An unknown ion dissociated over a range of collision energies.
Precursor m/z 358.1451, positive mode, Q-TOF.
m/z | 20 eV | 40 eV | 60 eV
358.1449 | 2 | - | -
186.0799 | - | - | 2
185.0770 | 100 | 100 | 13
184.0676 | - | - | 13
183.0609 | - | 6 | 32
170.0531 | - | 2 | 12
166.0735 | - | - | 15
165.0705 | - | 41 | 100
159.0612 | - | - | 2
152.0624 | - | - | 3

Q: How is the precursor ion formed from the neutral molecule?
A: [M+H]+
Q: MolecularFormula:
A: C20H20FNO4
Q: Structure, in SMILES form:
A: CC1CC(C(=O)NC(c2ccccc2)c2ccc(F)cc2)OC1C(=O)O
Q: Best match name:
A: rac-(2R,3R,5R)-5-{[(4-fluorophenyl)(phenyl)methyl]carbamoyl}-3-methyloxolane-2-carboxylic acid
